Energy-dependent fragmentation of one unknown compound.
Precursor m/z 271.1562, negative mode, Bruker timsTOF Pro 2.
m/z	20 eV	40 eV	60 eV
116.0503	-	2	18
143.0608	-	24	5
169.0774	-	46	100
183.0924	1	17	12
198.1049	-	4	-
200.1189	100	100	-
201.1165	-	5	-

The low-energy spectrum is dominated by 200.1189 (C12H14N3-), the high-energy spectrum by 169.0774 (C11H9N2-).
Question: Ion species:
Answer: [M-H]-
Question: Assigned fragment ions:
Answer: 200.1189 C12H14N3-; 183.0924 C12H11N2-; 169.0774 C11H9N2-; 143.0608 C9H7N2-
Question: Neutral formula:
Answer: C15H20N4O
Question: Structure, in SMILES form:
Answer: CCNC(=O)NC(CC)c1nc(-c2ccccc2)c[nH]1
